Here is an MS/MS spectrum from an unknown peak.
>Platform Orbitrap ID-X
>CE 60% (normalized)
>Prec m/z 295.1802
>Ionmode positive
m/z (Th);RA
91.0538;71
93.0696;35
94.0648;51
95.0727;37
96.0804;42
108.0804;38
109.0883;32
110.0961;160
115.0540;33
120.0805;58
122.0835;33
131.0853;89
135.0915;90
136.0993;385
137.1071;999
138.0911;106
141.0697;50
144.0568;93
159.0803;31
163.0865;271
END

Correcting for [M+H]+, the parent compound comes out at 295.1802 - 1.0073 = 294.1729 Da.
Mass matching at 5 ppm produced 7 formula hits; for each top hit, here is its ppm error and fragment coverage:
C9H20F2N8O +0.4 ppm, 81%
C19H22N2O -1.0 ppm, 100%
C12H19FN8 +4.3 ppm, 81%
C16H23FN2O2 -4.9 ppm, 98%
Result: C19H22N2O explains the most MS/MS signal at -1.0 ppm, RDBE 10.
Explaining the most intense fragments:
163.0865 C9H11N2O+, loss of C10H12
144.0568 C10H8O+, loss of C9H15N2
141.0697 C11H9+, loss of C8H14N2O
137.1071 C8H13N2+, loss of C11H10O
136.0993 C8H12N2+, loss of C11H11O
135.0915 C8H11N2+, loss of C11H12O
131.0853 C10H11+, loss of C9H12N2O
120.0805 C8H10N+, loss of C11H13NO
91.0538 C7H7+, loss of C12H16N2O; benzyl/tropylium
The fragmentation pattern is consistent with Cc1cc(C)c(NC(=O)C2CC2c2ccccc2C)c(C)n1, formula C19H22N2O.
